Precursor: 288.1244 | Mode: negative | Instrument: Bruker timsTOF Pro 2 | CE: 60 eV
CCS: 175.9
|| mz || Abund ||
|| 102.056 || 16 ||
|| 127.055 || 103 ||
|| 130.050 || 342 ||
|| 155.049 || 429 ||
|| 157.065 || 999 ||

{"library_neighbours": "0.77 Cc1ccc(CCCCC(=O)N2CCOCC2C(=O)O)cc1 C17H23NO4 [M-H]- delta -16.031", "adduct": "[M-H]-", "formula": "C16H19NO4", "fragments": "157.065 C11H9O-; 155.049 C11H7O-; 130.050 C5H8NO3-", "smiles": "O=C(O)C1COCCN1C(=O)Cc1ccc2c(c1)CCC2"}
